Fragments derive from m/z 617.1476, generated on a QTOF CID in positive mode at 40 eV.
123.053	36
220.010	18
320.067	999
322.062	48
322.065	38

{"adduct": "[2M+Na]+", "formula": "C12H15N3O4S", "precursor_ion": "C24H30N6NaO8S2+", "smiles": "c1ccc(C(=O)NC2CNC(=O)C2)c(NS(C)(=O)=O)c1"}
